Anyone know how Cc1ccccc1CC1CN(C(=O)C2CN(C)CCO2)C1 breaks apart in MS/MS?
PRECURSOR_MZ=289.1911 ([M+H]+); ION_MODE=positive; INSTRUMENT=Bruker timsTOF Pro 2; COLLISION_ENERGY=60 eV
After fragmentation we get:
peaks = [(70.066,93.5,"C4H8N+"),(72.081,45.4,"C4H10N+"),(77.039,11.5,"C6H5+"),(79.055,9.0,"C6H7+"),(91.055,9.8,"C7H7+"),(100.077,100.0,"C5H10NO+"),(105.071,45.2,"C8H9+"),(115.055,16.9,"C9H7+"),(117.071,9.6,"C9H9+"),(128.063,14.9,"C10H8+"),(129.070,26.1,"C10H9+"),(130.078,28.3,"C10H10+")]
